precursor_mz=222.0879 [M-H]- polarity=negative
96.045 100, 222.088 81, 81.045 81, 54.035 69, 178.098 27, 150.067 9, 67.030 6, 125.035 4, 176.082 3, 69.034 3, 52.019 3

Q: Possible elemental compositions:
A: C8H15F2N3S (-1.3 ppm), C5H14ClN7O (+1.5 ppm), C10H13N3O3 (-2.3 ppm)
Q: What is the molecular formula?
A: C10H13N3O3
Q: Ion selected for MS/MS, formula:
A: C10H12N3O3-
Q: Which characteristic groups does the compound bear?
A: carboxylic acid, amide, pyrrolidine, pyrazole
Q: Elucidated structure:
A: Cn1nccc1C(=O)N1CCCC1C(=O)O
Q: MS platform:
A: Orbitrap ID-X
Q: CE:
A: NCE 20/30/60 merged
